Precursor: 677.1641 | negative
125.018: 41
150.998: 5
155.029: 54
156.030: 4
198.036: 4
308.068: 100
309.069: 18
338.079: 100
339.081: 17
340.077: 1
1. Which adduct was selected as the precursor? [2M-H]-
2. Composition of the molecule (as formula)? C15H15F2N3O2S
3. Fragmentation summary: 308.068 C14H12F2N3OS-; 155.029 C6H7N2OS-; 125.018 C5H5N2S-
4. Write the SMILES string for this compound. N(CCc1cc(F)ccc1F)C(=O)Nc1nc2c(s1)COCC2
5. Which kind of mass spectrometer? Bruker timsTOF Pro 2
6. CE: 40 eV
7. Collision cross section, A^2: 238.1
